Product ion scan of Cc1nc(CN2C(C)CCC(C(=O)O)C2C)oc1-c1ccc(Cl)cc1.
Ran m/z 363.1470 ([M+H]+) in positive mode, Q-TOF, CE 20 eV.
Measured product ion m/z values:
# BIG PEAKS (30-100%)
363.1478 [C19H24ClN2O3+]	206.0375 [C11H9ClNO+]
# MID-SIZE PEAKS (5-30%)
170.1184 [C9H16NO2+]	137.0163
Ion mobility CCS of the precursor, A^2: 191.1
